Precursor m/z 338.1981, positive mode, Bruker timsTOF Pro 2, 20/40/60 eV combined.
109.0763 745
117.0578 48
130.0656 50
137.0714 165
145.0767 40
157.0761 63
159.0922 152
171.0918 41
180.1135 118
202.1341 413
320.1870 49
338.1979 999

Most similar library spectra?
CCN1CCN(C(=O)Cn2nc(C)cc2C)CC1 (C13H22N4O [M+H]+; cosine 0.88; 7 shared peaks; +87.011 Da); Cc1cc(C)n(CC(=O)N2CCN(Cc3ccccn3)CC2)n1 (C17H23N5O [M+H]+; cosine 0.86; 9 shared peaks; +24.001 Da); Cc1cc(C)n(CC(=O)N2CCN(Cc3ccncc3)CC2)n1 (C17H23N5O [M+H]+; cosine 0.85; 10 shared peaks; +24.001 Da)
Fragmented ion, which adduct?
[M+H]+
Identify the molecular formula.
C19H23N5O
Identify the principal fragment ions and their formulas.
202.1341 C12H16N3+; 137.0714 C7H9N2O+; 109.0763 C6H9N2+
Identify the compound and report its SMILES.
Cc1cc(C)n(CC(=O)N2CCN(c3cccc4[nH]ccc34)CC2)n1
